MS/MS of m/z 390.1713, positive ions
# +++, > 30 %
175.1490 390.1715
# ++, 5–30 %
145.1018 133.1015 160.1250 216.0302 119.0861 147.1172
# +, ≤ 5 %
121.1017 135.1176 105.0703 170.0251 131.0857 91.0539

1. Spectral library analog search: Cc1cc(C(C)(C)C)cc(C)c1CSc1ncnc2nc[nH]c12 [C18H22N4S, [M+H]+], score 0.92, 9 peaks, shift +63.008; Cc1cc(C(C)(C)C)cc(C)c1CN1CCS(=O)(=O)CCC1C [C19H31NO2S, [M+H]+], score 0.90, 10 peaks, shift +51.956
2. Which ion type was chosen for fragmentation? [M+Na]+
3. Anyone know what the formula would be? C19H29NO4S
4. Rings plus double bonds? 6
5. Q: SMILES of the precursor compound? Cc1cc(C(C)(C)C)cc(C)c1COC(=O)CN1CCS(=O)(=O)CC1
6. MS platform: Bruker timsTOF Pro 2
7. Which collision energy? stepped 20/40/60 eV
8. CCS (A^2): 186.8
